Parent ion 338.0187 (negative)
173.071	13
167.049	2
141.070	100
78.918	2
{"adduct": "[M-H]-", "formula": "C18H14BrNO", "precursor_ion": "C18H13BrNO-", "rdbe": "12", "groups": "amide; benzene ring; aryl bromide", "name": "N-(3-bromophenyl)-2-(2-naphthyl)acetamide", "smiles": "O=C(Cc1ccc2ccccc2c1)Nc1cccc(Br)c1", "instrument": "Orbitrap ID-X", "collision_energy": "NCE 60%"}
